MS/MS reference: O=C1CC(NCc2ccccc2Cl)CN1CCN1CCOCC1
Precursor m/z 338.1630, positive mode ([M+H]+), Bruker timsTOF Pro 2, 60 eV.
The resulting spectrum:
138.0111(0.030) 131.0734(0.028) 125.0157(1.000) 110.0606(0.183) 100.0763(0.025) 99.0004(0.030) 96.0693(0.025) 89.0394(0.049) 82.0659(0.121) 69.0454(0.021)
